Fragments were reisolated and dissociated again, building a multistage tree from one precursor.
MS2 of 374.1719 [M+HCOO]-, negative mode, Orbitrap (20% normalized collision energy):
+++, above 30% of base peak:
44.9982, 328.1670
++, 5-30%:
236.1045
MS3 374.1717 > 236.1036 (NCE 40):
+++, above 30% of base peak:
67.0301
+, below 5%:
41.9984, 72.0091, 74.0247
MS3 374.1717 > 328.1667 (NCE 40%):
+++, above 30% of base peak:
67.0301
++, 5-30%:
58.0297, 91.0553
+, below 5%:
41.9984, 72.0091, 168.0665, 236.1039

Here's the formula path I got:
C19H24N3O5- -(C8H10O2)-> C11H14N3O3-
C19H24N3O5- -(CH2O2)-> C18H22N3O3-
FORMULA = C18H23N3O3
SMILES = O=C(COCc1ccccc1)NC1CC(Cn2ccnc2)CC1O
